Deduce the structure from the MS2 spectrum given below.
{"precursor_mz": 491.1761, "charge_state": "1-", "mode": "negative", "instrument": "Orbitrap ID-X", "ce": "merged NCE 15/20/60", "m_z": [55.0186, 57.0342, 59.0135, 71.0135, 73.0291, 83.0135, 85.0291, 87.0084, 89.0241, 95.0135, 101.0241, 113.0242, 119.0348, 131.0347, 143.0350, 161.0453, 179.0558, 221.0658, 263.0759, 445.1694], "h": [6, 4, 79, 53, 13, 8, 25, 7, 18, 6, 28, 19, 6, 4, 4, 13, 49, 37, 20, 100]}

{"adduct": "[M+HCOO]-", "neutral_losses": "CH2O2 (formic acid from the adduct) to 445.1694", "formula": "C20H30O11", "smiles": "OCC1OC(OC2C(OCCc3ccccc3)OC(CO)C(O)C2O)C(O)C(O)C1O", "name": "Phenethyl sophoroside"}
